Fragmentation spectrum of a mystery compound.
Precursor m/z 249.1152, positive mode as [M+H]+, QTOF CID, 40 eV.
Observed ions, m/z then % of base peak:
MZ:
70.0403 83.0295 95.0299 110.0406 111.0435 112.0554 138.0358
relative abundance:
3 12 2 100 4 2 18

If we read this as [M+H]+, the neutral should be 249.1152 - 1.0073 = 248.1079 Da.
Accurate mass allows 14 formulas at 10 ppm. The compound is C12H13FN4O (+2.4 ppm, 8 rings plus double bonds).
Subformula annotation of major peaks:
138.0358 C7H5FNO+, loss of C5H9N3
110.0406 C6H5FN+, loss of C6H9N3O
70.0403 C2H4N3+, loss of C10H10FNO
Interpreted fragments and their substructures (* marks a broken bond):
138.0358 *C(=O)Nc1ccc(F)cc1
110.0406 *Nc1ccc(F)cc1
70.0403 *n1cncn1
Match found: C12H13FN4O / CC(CC(=O)Nc1ccc(F)cc1)n1cncn1
